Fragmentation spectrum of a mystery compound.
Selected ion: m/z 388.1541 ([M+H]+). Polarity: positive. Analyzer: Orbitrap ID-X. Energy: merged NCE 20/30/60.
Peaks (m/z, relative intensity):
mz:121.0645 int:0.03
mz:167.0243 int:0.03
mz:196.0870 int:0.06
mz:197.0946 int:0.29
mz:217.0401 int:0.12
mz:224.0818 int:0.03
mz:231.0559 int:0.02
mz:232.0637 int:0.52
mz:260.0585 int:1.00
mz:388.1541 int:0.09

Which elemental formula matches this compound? C19H22ClN5O2
Structure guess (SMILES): c1c(C)nc(Nc2ccc(Cl)c(C(=O)N(C)C3CCN(C)C3=O)c2)nc1C
